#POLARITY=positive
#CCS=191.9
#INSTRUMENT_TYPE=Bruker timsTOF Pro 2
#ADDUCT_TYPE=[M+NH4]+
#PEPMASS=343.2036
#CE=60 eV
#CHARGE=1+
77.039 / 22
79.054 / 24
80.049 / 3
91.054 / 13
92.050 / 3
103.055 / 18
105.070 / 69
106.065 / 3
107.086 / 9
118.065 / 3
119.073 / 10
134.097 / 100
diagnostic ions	91.054 = benzyl/tropylium, 77.039 = phenyl
formula	C17H27NO3S
rdbe	5
groups	secondary amine; benzene ring
smiles	c1(CNC2CCCC2S(C)(=O)=O)ccc(C)cc1OC(C)C
name	2-methanesulfonyl-N-{[4-methyl-2-(propan-2-yloxy)phenyl]methyl}cyclopentan-1-amine
